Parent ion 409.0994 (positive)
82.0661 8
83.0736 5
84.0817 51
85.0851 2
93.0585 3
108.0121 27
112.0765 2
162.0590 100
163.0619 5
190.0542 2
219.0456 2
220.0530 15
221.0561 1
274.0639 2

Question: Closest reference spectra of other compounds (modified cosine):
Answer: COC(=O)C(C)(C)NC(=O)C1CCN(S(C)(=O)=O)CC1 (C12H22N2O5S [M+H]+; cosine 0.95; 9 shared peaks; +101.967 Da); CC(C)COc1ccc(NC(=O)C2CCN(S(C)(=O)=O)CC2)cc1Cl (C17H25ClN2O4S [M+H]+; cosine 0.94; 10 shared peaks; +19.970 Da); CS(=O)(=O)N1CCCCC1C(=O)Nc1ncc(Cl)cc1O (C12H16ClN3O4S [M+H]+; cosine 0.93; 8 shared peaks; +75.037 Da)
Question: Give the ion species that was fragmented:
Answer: [M+H]+
Question: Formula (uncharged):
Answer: C19H21ClN2O4S
Question: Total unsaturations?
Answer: 10
Question: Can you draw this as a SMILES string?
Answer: CS(=O)(=O)N1CCC(C(=O)Nc2ccc(Oc3ccccc3Cl)cc2)CC1
Question: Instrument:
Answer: Bruker timsTOF Pro 2
Question: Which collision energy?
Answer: 40 eV
Question: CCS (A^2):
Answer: 197.2
